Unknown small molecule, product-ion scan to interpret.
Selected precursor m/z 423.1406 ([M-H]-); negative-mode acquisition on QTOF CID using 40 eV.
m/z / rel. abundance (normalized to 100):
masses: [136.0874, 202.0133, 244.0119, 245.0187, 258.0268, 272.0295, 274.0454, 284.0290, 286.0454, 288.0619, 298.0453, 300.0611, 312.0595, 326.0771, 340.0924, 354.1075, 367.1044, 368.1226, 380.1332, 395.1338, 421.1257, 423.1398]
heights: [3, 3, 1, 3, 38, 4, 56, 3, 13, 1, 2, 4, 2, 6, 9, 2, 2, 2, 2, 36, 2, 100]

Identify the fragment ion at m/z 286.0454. C14H9FN3OS-
Composition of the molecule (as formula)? C21H21FN6OS
What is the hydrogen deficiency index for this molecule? 14
Structural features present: tertiary amine, benzene ring, piperidine, thiophene, pyrimidine, aryl fluoride
SMILES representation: Cc1nc(C2CCCN(Cc3nc4cc(-c5ccc(F)cc5)sc4c(=O)[nH]3)C2)n[nH]1
